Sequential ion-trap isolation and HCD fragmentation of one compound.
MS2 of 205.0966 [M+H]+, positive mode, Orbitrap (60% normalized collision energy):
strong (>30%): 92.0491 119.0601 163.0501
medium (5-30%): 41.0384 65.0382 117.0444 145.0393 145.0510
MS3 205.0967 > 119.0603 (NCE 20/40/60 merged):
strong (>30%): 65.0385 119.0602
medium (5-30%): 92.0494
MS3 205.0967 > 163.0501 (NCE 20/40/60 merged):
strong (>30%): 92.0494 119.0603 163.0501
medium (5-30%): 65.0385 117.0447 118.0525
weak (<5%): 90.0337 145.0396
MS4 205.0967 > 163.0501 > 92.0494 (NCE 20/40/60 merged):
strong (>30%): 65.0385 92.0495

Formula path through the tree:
C11H13N2O2+ -(C4H6O2)-> C7H7N2+
C11H13N2O2+ -(C3H6)-> C8H7N2O2+
FORMULA: C11H12N2O2
SMILES: CC(C)n1cnc2cc(C(=O)O)ccc21
